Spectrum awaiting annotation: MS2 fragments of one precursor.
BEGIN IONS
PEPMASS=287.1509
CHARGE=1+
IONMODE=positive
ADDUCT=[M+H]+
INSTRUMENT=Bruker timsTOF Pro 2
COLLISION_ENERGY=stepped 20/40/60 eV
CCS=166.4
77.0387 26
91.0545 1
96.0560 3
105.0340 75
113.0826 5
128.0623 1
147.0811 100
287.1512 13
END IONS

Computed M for [M+H]+: 287.1509 - 1.0073 = 286.1436
Of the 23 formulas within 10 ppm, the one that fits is C15H18N4O2 (+2.3 ppm, RDBE 9).
Annotated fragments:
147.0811 C10H11O+, loss of C5H8N4O
113.0826 C4H9N4+, loss of C11H10O2
105.0340 C7H5O+, loss of C8H14N4O
96.0560 C4H6N3+, loss of C11H13NO2
77.0387 C6H5+, loss of C9H14N4O2; phenyl
Substructure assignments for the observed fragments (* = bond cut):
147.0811 *C1(c2ccccc2)CCCO1
113.0826 *NCCc1ncn[nH]1
96.0560 *CCc1ncn[nH]1
77.0387 *c1ccccc1
Structure: O=C(NCCc1ncn[nH]1)C1(c2ccccc2)CCCO1 (C15H18N4O2).
